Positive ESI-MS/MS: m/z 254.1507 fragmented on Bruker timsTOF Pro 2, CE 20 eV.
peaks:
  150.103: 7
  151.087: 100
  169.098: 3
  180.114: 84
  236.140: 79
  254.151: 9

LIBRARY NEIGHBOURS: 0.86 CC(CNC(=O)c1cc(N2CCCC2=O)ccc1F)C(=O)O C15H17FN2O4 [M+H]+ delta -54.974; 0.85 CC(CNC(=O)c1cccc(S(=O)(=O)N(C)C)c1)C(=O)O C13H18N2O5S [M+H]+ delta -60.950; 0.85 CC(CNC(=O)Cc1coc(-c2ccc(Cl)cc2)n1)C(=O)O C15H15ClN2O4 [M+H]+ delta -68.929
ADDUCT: [M+H]+
NEUTRAL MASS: 253.1426
FORMULA: C12H19N3O3
FRAGMENTS: 236.140 C12H18N3O2+, 180.114 C9H14N3O+, 151.087 C8H11N2O+
SMILES: N(CC(C)C(=O)O)C(=O)c1cc(C(C)(C)C)n[nH]1
